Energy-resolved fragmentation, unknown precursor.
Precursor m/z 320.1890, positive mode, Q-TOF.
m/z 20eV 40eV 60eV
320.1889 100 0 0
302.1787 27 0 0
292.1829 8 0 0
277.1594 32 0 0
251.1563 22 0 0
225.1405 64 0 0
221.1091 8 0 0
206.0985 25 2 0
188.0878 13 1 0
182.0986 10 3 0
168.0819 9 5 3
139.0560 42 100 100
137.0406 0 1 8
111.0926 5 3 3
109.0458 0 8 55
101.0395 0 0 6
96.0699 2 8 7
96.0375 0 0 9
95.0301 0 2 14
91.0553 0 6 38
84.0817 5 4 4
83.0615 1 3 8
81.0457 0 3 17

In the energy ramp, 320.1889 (C16H23FN5O+) starts as the base peak and 139.0560 (C8H8FO+) ends as it.
Question: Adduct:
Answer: [M+H]+
Question: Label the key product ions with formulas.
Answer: 302.1787 C16H21FN5+, 251.1563 C14H20FN2O+, 225.1405 C12H18FN2O+, 206.0985 C12H13FNO+, 188.0878 C12H11FN+, 182.0986 C10H13FNO+, 139.0560 C8H8FO+, 109.0458 C7H6F+
Question: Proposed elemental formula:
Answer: C16H22FN5O
Question: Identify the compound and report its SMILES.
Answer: CN(C)C1CN(Cc2cc(CO)ccc2F)CC1n1ccnn1
